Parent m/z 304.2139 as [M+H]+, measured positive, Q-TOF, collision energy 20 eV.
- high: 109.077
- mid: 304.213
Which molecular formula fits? C16H25N5O. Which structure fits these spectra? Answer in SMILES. CCc1nnc(C2CCCN(Cc3cnn(C)c3C)C2C)o1.
